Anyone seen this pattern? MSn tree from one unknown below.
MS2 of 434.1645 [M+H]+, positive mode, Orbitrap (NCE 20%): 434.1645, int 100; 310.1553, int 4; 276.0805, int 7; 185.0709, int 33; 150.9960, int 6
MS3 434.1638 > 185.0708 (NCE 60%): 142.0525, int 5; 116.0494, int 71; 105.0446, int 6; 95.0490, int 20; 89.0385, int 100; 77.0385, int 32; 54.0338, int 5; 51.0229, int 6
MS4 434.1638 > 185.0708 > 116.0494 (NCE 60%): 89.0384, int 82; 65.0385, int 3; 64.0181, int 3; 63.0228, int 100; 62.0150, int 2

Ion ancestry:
C23H24N5O2S+ -(C12H15N3OS)-> C11H9N2O+
- Elemental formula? C23H23N5O2S
- Identify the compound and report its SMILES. Cn1nc(-c2ccccc2)cc1C(=O)N1CCCC(Cc2nc(-c3ccsc3)no2)C1
